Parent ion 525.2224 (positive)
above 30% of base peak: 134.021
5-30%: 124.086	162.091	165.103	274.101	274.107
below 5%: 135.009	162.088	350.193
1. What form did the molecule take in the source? [2M+Na]+
2. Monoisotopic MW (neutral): 251.1158
3. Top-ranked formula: C13H17NO4
4. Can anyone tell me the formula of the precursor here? C26H34N2NaO8+
5. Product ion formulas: 162.091 C10H12NO+, 134.021 C5H5NNaO2+, 124.086 C6H13NaO+
6. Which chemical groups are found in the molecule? carboxylic acid; amide; furan
7. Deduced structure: O=C(O)CC1(NC(=O)c2ccco2)CCCCC1
8. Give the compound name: 2-[1-(furan-2-amido)cyclohexyl]acetic acid
9. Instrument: Bruker timsTOF Pro 2
10. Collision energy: 60 eV
11. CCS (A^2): 226.4
